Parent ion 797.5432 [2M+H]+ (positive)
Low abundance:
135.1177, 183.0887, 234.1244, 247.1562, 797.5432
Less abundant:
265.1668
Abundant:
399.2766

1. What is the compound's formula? C23H34N4O2
2. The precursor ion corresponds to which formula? C46H69N8O4+
3. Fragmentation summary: 399.2766 C23H35N4O2+; 265.1668 C13H21N4O2+; 135.1177 C10H15+
4. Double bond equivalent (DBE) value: 9
5. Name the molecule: N-(adamantan-2-yl)-1-[(cyclohexylcarbamoyl)methyl]-N-methyl-1H-pyrazole-4-carboxamide
6. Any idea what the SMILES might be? CN(C(=O)c1cnn(CC(=O)NC2CCCCC2)c1)C1C2CC3CC(C2)CC1C3
7. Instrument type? Bruker timsTOF Pro 2
8. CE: stepped 20/40/60 eV
9. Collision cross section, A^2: 290.2
